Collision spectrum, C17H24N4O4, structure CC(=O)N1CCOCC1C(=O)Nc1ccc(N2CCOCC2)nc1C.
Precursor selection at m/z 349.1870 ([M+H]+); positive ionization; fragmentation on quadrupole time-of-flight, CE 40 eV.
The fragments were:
86.061:100[C4H8NO+] 128.072:83[C6H10NO2+] 148.088:4[C8H10N3+] 149.096:4 150.103:17[C8H12N3+] 156.066:8[C7H10NO3+] 174.103:2[C10H12N3+] 176.083:5[C9H10N3O+] 191.118:2 192.114:29[C10H14N3O+] 194.130:55[C10H16N3O+] 218.130:6[C12H16N3O+] 220.109:9[C11H14N3O2+] 222.124:2[C11H16N3O2+] 234.125:2[C12H16N3O2+] 236.140:75[C12H18N3O2+] 307.177:16[C15H23N4O3+]
Ion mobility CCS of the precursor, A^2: 188.6
